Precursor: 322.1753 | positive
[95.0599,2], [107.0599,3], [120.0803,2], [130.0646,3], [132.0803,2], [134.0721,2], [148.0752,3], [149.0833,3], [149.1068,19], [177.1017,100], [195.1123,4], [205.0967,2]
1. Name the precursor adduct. [M+H]+
2. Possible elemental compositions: C11H24ClN7O2 (+0.1 ppm), C10H24N7O3P (+0.6 ppm), C14H25F2N3OS (-1.9 ppm), C9H20FN9O3 (+2.2 ppm), C16H23N3O4 (-2.6 ppm); 12 CHNOPSFCl formulas within 5 ppm
3. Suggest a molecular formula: C16H23N3O4
4. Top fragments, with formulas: 177.1017 C10H13N2O+, 149.1068 C9H13N2+, 149.0833 C9H11NO+, 148.0752 C9H10NO+, 107.0599 C6H7N2+
5. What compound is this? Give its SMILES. CC(C)C(NC(=O)Cn1nc2c(cc1=O)CCCCC2)C(=O)O
6. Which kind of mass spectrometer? Orbitrap ID-X
7. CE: 60% (normalized)
